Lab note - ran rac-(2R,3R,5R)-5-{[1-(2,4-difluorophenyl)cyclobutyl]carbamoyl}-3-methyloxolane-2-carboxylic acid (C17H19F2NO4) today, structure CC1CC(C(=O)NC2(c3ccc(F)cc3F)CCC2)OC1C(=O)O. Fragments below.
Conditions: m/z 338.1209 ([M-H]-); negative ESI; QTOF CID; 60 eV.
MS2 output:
```text
135.0256 : 100
134.0415 : 51 [C8H5FN-]
113.0221 : 34 [C6H3F2-]
93.0150 : 32 [C6H2F-]
226.0878 : 30
136.0209 : 25
111.0261 : 22
163.0558 : 17
114.0349 : 16
154.0519 : 13
162.0359 : 13 [C9H5FNO-]
148.0332 : 12
```
